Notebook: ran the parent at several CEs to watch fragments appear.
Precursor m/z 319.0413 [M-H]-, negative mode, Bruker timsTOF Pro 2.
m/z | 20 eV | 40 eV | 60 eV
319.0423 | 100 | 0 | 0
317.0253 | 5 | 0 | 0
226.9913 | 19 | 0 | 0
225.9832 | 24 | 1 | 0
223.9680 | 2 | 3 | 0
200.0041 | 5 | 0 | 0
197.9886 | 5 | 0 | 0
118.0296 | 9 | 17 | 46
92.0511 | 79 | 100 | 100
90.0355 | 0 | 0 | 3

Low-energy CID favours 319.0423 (C16H13Cl2N2O-), whereas high-energy CID favours 92.0511 (C6H6N-).
Identify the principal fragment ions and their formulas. 226.9913 C10H7Cl2NO-, 225.9832 C10H6Cl2NO-, 118.0296 C7H4NO-, 92.0511 C6H6N-. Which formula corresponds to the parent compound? C16H14Cl2N2O. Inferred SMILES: O=C(Cc1cccnc1)NC1(c2ccc(Cl)c(Cl)c2)CC1.
